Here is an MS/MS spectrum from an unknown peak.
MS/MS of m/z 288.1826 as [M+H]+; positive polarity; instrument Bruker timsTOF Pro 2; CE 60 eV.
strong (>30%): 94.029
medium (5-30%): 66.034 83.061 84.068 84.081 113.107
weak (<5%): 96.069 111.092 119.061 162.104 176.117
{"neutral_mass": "287.1746", "precursor_ion": "C15H22N5O+", "fragments": "113.107 C6H13N2+, 94.029 C5H4NO+, 84.081 C5H10N+", "formula": "C15H21N5O", "smiles": "CCN1CCN(C(=O)c2cc[nH]c2)CC1c1nccn1C"}
